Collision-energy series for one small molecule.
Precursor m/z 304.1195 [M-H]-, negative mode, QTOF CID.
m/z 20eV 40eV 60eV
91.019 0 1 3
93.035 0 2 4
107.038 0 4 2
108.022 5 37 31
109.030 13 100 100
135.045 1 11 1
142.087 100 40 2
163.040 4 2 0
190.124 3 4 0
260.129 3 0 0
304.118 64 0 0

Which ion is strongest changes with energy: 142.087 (C7H12NO2-) at the low end, 109.030 (C6H5O2-) at the high end.
Which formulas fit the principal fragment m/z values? 142.087 C7H12NO2-; 135.045 C8H7O2-; 109.030 C6H5O2-; 108.022 C6H4O2-
Elemental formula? C16H19NO5
Predicted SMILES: O=C(NC1(C(=O)O)CCCCC1)C1COc2ccccc2O1
